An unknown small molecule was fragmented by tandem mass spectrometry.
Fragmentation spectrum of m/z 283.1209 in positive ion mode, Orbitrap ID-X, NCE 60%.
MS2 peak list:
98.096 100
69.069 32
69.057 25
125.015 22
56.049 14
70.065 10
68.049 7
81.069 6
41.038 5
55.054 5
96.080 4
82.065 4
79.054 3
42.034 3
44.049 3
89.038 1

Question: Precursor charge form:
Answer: [M+H]+
Question: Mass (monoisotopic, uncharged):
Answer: 282.1135
Question: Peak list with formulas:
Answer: 125.015 C7H6Cl+, 98.096 C6H12N+, 69.069 C5H9+, 69.057 C4H7N+, 56.049 C3H6N+
Question: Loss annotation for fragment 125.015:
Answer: C7H14N2O2
Question: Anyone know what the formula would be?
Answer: C14H19ClN2O2
Question: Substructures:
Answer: alcohol; urea; benzene ring; pyrrolidine; aryl chloride
Question: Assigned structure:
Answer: Clc1cccc(CNC(=O)N2CCC(O)(CC)C2)c1
